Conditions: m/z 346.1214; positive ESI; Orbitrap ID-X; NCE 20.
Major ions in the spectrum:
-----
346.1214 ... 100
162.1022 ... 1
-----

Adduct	[M+H]+
Neutral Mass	345.1147
Precursor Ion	C17H20N3O3S+
Formula	C17H19N3O3S
Smiles	CC(=O)c1ccc(S(=O)(=O)N2CCn3nc(C4CC4)cc3C2)cc1
